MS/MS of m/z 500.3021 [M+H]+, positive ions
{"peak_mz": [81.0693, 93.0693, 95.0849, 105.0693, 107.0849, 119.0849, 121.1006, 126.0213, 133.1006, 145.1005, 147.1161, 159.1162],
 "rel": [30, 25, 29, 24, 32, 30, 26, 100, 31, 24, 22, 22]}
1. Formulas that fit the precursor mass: C24H42ClF4N3O (-0.9 ppm), C23H43F2NO8 (-1.7 ppm), C26H46Cl2F3N (-2.2 ppm), C24H48Cl2FN3S (+3.6 ppm), C26H45NO6S (-3.9 ppm); 51 CHNOPSFCl formulas within 5 ppm
2. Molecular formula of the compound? C26H45NO6S
3. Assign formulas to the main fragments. 133.1006 C10H13+; 126.0213 C2H8NO3S+; 121.1006 C9H13+; 119.0849 C9H11+; 107.0849 C8H11+; 95.0849 C7H11+; 93.0693 C7H9+; 81.0693 C6H9+
4. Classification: Steroids and steroid derivatives / Bile acids, alcohols and derivatives
5. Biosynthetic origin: Terpenoids / Steroids / Cholane steroids
6. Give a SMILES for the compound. CC(CCC(=O)NCCS(=O)(=O)O)C1CCC2C3C(O)CC4CC(O)CCC4(C)C3CCC12C
7. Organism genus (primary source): Homo
8. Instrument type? Orbitrap ID-X
9. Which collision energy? 60% (normalized)
